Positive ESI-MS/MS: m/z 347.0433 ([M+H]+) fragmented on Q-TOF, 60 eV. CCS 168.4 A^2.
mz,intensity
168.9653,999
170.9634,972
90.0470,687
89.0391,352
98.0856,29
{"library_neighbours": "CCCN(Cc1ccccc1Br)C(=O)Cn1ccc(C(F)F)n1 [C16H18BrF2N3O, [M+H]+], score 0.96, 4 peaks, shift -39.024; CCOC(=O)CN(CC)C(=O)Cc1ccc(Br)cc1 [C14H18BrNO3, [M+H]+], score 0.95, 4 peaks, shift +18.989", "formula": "C13H19BrN2O2S", "fragments": "168.9653 C7H6Br+, 90.0470 C7H6+, 89.0391 C7H5+", "smiles": "CS(=O)(=O)N1CCCN(Cc2ccc(Br)cc2)CC1"}
